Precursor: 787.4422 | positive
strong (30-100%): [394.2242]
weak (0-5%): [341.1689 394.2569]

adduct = [2M+H]+
formula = C22H27N5O2
fragments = 394.2242 C22H28N5O2+
instrument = Bruker timsTOF Pro 2
collision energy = 20 eV
ccs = 285.7
